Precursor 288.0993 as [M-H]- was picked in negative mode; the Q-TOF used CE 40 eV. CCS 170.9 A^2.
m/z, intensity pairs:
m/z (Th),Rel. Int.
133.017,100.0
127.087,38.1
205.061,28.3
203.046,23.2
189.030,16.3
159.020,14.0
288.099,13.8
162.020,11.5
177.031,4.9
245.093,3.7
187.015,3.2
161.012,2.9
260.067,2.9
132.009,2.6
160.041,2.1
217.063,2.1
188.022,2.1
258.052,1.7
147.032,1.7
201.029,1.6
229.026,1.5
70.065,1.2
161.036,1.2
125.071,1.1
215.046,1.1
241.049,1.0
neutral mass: 289.1063
precursor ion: C14H14N3O4-
fragments: 205.061 C10H9N2O3-; 133.017 C7H3NO2-; 127.087 C6H11N2O-
formula: C14H15N3O4
rdbe: 9
groups: amide; lactam; benzene ring
smiles: CCN(C(=O)c1ccc2oc(=O)[nH]c2c1)C1CCNC1=O
